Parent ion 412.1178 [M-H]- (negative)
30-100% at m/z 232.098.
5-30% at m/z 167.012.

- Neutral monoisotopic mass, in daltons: 413.1255
- Chemical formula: C20H20ClN5O3
- Write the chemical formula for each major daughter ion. 232.098 C13H14NO3-; 167.012 C6H4ClN4-
- So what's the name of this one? N-[(2H-1,3-BENZODIOXOL-5-YL)METHYL]-1-{8-CHLORO-[1,2,4]TRIAZOLO[4,3-A]PYRIDIN-3-YL}PIPERIDINE-3-CARBOXAMIDE
- Give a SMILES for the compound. O=C(NCc1ccc2c(c1)OCO2)C1CCCN(c2nnc3c(Cl)cccn23)C1
- Instrument: Orbitrap ID-X
- Energy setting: 30% (normalized)
